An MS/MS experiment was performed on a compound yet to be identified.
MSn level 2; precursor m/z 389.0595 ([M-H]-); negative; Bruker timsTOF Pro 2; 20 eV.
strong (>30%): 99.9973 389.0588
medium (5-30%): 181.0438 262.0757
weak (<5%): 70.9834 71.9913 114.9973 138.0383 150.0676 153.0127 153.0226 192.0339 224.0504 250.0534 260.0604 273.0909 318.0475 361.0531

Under [M-H]-, neutral M equals 389.0595 + 1.0073 = 390.0668 Da.
213 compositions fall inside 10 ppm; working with C16H15ClN6O2S (+0.5 ppm; RDBE 12).
Explaining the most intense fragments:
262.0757 C13H13ClN3O-, loss of C3HN3OS
192.0339 C9H7ClN3-, loss of C7H7N3O2S
99.9973 C2H2N3S-, loss of C14H12ClN3O2
Candidate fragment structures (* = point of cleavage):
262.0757 *N1CCCC(c2nc(-c3ccc(Cl)cc3)no2)C1
99.9973 *Nc1cnns1
Formula C16H15ClN6O2S - structure O=C(Nc1cnns1)N1CCCC(c2nc(-c3ccc(Cl)cc3)no2)C1.
